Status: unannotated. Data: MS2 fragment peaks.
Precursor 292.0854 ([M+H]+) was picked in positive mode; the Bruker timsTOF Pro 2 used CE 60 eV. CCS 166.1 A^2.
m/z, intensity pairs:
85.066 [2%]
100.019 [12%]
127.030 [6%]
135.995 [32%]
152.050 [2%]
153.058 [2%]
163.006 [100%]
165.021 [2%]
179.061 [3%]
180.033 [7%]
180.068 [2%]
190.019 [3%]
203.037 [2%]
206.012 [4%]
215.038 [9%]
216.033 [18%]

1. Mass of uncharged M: 291.0775
2. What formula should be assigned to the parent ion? C14H15ClN3O2+
3. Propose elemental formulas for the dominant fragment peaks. 216.033 C11H7ClN3+, 206.012 C9H5ClN3O+, 190.019 C9H5ClN3+, 180.033 C8H7ClN3+, 163.006 C8H4ClN2+, 127.030 C8H3N2+
4. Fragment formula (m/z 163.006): C8H4ClN2+
5. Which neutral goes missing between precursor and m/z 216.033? C3H8O2
6. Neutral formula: C14H14ClN3O2
7. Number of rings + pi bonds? 9
8. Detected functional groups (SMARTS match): amide, methoxy, pyridine, aryl chloride
9. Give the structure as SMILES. COC(C(=O)Nc1ccc2cc(Cl)cnc2n1)C1CC1
